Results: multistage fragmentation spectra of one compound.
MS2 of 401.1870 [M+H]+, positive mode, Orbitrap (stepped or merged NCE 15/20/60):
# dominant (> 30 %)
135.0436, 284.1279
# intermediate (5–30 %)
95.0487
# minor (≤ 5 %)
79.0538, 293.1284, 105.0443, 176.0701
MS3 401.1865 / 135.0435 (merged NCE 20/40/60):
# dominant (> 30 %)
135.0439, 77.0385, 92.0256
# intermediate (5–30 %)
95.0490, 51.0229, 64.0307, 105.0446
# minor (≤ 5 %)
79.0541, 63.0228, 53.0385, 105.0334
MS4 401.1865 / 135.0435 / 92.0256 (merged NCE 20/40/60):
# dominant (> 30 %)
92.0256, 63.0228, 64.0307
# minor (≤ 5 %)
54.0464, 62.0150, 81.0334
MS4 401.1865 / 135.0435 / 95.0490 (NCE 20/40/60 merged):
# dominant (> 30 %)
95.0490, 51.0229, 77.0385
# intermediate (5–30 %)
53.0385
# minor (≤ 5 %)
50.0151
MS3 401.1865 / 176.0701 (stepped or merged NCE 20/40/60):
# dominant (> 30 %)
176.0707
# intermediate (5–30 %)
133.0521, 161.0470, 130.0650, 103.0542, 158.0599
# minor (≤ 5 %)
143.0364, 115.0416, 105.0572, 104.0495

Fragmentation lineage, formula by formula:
C25H25N2O3+, minus C17H18N2O gives C8H7O2+, minus C2H3O gives C6H4O+
C25H25N2O3+, minus C17H18N2O gives C8H7O2+, minus C2O gives C6H7O+
C25H25N2O3+, minus C15H15NO gives C10H10NO2+
Molecular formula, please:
C25H24N2O3
Proposed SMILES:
COc1ccc(C(CNC(=O)c2ccccc2OC)c2c[nH]c3ccccc23)cc1
